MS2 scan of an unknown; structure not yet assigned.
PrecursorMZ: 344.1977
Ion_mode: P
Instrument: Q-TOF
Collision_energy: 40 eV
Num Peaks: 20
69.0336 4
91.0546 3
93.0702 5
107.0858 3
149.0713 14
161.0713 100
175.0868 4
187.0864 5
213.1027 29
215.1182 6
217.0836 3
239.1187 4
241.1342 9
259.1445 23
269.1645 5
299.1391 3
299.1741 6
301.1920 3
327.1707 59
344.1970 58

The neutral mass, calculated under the [M+H]+ assumption, is 344.1977 - 1.0073 = 343.1904 Da.
Formula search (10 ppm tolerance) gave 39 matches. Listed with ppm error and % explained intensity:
C10H27FN7O3P +2.1 ppm, 86%
C19H25N3O3 +2.4 ppm, 97%
C13H26N7O2P +5.4 ppm, 85%
C12H22FN9O2 +6.9 ppm, 96%
Scoring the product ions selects C19H25N3O3 (mass error +2.4 ppm, RDBE 9).
Observed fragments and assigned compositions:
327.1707 C19H23N2O3+, loss of ammonia (H3N)
299.1741 C18H23N2O2+, loss of formamide (or NH3 + CO) (CH3NO)
259.1445 C15H19N2O2+, loss of C4H7NO
241.1342 C15H17N2O+, loss of C4H9NO2
215.1182 C13H15N2O+, loss of C6H11NO2
213.1027 C13H13N2O+, loss of C6H13NO2
187.0864 C11H11N2O+, loss of C8H15NO2
161.0713 C9H9N2O+, loss of C10H17NO2
149.0713 C8H9N2O+, loss of C11H17NO2
Fragmentation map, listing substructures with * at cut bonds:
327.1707 *C(=O)C1CCOC1CC1CCN(c2nc3cccc(C)c3o2)CC1
299.1741 *C1CCOC1CC1CCN(c2nc3cccc(C)c3o2)CC1
259.1445 *OC(*)CC1CCN(c2nc3cccc(C)c3o2)CC1
241.1342 *C(*)CC1CCN(c2nc3cccc(C)c3o2)CC1
Compound: Cc1cccc2nc(N3CCC(CC4OCCC4C(N)=O)CC3)oc12; Formula: C19H25N3O3
